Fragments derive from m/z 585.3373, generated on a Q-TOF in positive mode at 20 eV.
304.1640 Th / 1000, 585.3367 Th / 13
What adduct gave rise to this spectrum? [2M+Na]+
Exact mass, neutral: 281.1739
Formula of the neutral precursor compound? C14H23N3O3
